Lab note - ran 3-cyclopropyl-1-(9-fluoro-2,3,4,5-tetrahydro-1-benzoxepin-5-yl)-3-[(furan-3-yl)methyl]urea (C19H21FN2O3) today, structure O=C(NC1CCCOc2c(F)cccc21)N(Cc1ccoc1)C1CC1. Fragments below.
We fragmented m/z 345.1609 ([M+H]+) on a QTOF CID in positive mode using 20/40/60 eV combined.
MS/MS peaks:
{81.034 [1.00], 91.055 [0.05], 109.045 [0.19] C7H6F+, 115.055 [0.11] C9H7+, 117.070 [0.21] C9H9+, 125.040 [0.22] C7H6FO+, 127.055 [0.03] C7H8FO+, 137.077 [0.04] C9H10F+, 138.092 [0.82], 145.065 [0.13], 150.048 [0.06] C9H7FO+, 165.072 [0.57] C10H10FO+, 181.098 [0.09], 345.162 [0.05] C19H22FN2O3+}
Collision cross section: 177.3
